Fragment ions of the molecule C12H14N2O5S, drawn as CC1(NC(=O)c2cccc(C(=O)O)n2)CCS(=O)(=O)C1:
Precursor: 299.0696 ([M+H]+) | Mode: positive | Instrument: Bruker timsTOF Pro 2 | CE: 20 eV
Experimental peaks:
# strong
149.036 [C7H5N2O2+], 167.045 [C7H7N2O3+], 299.069 [C12H15N2O5S+]
# medium
121.040 [C6H5N2O+], 150.019 [C7H4NO3+], 177.066 [C9H9N2O2+], 253.065 [C11H13N2O3S+], 281.060 [C12H13N2O4S+]
# weak
122.025 [C6H4NO2+], 133.034 [C5H9O2S+], 203.081 [C11H11N2O2+], 206.069 [C10H10N2O3+]
Ion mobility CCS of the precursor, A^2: 167.9
